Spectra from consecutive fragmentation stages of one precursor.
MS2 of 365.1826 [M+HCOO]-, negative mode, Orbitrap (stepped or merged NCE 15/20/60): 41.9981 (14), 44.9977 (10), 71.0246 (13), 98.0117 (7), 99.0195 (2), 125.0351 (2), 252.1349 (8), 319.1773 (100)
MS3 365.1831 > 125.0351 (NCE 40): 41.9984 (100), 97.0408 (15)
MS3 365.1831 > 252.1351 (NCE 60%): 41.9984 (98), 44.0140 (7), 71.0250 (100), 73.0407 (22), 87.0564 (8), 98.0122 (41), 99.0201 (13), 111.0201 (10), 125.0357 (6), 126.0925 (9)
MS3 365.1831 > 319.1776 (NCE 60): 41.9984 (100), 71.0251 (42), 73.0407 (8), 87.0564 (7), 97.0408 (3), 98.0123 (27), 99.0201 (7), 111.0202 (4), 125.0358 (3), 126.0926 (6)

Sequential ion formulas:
C17H25N4O5- -(C12H20N2O3)-> C5H5N2O2-
C17H25N4O5- -(CH2O2)-> C16H23N4O3-
What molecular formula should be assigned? C16H24N4O3
What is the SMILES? CC(NC(=O)C1CCCCC1)C(=O)NCc1nc(C2CC2)no1
